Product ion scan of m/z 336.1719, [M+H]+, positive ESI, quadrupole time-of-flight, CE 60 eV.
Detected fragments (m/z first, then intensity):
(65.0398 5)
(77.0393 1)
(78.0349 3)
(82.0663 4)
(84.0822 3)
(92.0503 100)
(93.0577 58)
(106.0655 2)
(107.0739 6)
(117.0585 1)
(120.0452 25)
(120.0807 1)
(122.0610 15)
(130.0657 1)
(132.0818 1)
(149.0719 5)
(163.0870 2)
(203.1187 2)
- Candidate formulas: C18H26NO3P (-1.2 ppm), C13H21N9S (+1.7 ppm), C20H21N3O2 (+3.7 ppm), C13H26FN5S2 (+9.7 ppm); 35 CHNOPSFCl formulas within 10 ppm
- Empirical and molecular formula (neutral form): C20H21N3O2
- Which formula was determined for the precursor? C20H22N3O2+
- double_bond_equivalents: 12
- Best-matching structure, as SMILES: Cc1ccc(C(=O)N2CCC(C3C(=O)Nc4ccccc43)CC2)cn1
